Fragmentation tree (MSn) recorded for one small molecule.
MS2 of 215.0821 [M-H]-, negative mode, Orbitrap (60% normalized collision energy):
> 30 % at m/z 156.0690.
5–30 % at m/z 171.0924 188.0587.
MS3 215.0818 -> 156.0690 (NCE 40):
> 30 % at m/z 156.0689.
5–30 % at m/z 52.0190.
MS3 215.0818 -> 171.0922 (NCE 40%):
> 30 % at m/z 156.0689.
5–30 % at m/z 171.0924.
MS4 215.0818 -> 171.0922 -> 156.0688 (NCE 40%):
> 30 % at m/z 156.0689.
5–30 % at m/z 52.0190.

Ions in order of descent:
C12H11N2O2- -(C2H3O2)-> C10H8N2-
C12H11N2O2- -(CO2)-> C11H11N2- -(CH3)-> C10H8N2-
- Chemical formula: C12H12N2O2
- Propose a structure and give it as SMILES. c1ccc(-c2nc(C(=O)O)c(CC)[nH]2)cc1
